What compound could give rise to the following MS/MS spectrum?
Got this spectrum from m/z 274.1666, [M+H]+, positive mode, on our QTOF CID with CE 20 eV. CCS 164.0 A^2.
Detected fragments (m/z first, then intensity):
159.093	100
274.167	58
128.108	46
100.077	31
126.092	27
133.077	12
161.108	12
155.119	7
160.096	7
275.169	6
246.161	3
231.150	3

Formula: C14H19N5O
Name: 4-[3-(1-phenyl-1H-1,2,3,4-tetrazol-5-yl)propyl]morpholine
Smiles: c1ccc(-n2nnnc2CCCN2CCOCC2)cc1
